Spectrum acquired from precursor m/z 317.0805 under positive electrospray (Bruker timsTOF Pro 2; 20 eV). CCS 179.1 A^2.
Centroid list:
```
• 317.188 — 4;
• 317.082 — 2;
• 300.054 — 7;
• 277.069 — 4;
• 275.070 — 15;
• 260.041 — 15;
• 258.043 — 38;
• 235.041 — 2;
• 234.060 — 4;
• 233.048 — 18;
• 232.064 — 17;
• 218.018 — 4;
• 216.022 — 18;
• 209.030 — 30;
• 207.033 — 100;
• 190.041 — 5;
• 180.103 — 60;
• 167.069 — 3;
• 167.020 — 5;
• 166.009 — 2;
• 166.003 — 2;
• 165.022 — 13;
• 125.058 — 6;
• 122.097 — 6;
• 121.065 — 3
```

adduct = [M+H]+
neutral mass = 316.0727
formula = C15H13ClN4O2
smiles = Cc1nc(C(NC(=O)c2ccc[nH]2)c2ccc(Cl)cc2)no1
name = N-[(4-chlorophenyl)(5-methyl-1,2,4-oxadiazol-3-yl)methyl]-1H-pyrrole-2-carboxamide
